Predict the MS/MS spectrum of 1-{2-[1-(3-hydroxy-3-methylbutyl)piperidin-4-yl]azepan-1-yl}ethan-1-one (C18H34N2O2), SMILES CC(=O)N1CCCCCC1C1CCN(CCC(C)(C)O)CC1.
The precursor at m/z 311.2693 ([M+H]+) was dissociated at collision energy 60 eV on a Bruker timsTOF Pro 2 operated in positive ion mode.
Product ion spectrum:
79.055:15 [C6H7+] 81.070:15 [C6H9+] 93.070:15 [C7H9+] 96.081:57 [C6H10N+] 98.097:100 [C6H12N+] 152.144:83 [C10H18N+] 164.144:61 [C11H18N+] 195.186:20 [C12H23N2+]
CCS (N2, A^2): 175.9
